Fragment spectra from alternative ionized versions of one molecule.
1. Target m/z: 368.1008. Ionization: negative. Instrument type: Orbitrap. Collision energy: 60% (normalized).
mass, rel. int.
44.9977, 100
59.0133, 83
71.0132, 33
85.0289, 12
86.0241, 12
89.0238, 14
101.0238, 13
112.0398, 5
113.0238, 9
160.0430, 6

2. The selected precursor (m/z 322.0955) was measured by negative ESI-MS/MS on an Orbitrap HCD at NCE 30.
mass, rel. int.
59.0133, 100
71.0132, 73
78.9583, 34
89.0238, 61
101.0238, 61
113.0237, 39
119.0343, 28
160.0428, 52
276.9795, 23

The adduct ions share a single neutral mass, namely 323.1026 from 368.1008 as [M+HCOO]-; 323.1028 from 322.0955 as [M-H]-.
Elemental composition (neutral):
C12H21NO7S
Major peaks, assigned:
from the [M-H]- precursor, 160.0428 C6H10NO2S-, 101.0238 C4H5O3-, 89.0238 C3H5O3-, 71.0132 C3H3O2-, 59.0133 C2H3O2-
Structural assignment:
CSC=CC(=O)NCCOC1OC(CO)C(O)C(O)C1O
What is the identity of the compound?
Entadamide-a-beta-d-glucopyranoside
Typical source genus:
Entada
